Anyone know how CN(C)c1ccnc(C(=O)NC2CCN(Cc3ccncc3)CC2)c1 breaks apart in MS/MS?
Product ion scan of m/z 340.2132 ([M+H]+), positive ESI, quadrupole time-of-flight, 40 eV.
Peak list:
[
92.0498 (I=18)
119.0604 (I=4)
121.0764 (I=28)
147.0923 (I=8)
147.1049 (I=7)
173.1081 (I=4)
175.1237 (I=100)
218.1297 (I=4)
]
CCS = 185.5
